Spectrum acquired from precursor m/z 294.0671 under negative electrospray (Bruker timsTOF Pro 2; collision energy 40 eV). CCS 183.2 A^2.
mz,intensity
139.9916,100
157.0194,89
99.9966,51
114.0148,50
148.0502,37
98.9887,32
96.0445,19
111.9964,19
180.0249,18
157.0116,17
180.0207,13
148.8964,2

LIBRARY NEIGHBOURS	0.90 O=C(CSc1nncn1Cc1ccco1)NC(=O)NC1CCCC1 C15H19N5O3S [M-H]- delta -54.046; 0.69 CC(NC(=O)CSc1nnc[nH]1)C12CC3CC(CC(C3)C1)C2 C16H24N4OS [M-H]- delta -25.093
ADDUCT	[M-H]-
FORMULA	C11H13N5O3S
PRECURSOR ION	C11H12N5O3S-
SMILES	CNC(=O)NC(=O)CSc1nncn1Cc1ccco1
